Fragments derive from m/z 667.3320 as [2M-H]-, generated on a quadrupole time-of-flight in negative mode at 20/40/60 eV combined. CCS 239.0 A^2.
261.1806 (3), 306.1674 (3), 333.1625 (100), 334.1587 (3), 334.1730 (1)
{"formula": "C18H23FN2O3", "fragments": "333.1625 C18H22FN2O3-"}
